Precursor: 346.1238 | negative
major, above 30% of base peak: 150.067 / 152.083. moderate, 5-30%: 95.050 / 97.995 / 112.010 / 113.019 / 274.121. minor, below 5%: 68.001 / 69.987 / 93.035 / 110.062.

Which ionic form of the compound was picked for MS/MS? [M-H]-
What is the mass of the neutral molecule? 347.1304
Determine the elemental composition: C17H21N3O3S
Structure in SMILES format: Cc1csc(NC(=O)C2CCN(C(=O)CCc3ccco3)CC2)n1
Instrument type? Bruker timsTOF Pro 2
Collision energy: 60 eV
CCS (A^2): 191.7
